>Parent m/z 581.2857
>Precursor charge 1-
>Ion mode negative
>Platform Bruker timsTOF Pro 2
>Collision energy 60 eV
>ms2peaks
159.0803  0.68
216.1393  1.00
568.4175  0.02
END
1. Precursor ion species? [2M-H]-
2. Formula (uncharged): C16H21NO4
3. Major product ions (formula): 216.1393 C14H18NO-, 159.0803 C11H11O-
4. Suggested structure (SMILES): CCN(CC(=O)O)C(=O)C1CCCOC1c1ccccc1
